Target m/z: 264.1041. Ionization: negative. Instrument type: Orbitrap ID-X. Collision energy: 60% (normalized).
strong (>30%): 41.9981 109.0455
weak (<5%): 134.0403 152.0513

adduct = [M-H]-
candidate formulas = C14H16FNO3 (-0.2 ppm), C12H18F3NS (+0.6 ppm), C7H16FN7OS (-2.8 ppm), C8H17FN5O2P (+3.7 ppm), C9H16F5NO2 (+4.7 ppm); 10 CHNOPSFCl formulas within 5 ppm
formula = C14H16FNO3
precursor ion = C14H15FNO3-
fragments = 152.0513 C8H7FNO-; 109.0455 C7H6F-; 41.9981 CNO-
rdbe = 7
groups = carboxylic acid; amide; benzene ring; piperidine; aryl fluoride
smiles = C1(C(=O)O)CCCN(C(=O)c2ccc(F)c(C)c2)C1
